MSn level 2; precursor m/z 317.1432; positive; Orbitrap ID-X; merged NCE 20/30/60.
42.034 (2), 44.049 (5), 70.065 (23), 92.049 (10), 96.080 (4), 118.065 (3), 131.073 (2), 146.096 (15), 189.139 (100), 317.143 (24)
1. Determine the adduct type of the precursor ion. [M+H]+
2. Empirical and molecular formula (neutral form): C16H20N4OS
3. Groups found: amide, tertiary amine, pyridine, piperidine, thiazole
4. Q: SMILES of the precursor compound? O=C(CN1CCC(Cc2cccnc2)CC1)Nc1nccs1
